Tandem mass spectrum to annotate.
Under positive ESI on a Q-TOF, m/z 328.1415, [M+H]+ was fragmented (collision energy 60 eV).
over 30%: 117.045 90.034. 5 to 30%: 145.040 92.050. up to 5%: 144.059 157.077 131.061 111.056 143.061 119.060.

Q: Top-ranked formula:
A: C16H17N5O3
Q: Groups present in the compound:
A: amide, pyridine, imidazole, pyrazole
Q: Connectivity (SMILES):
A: Cn1cc(OC2COCC2NC(=O)c2ncc3ccccn23)cn1
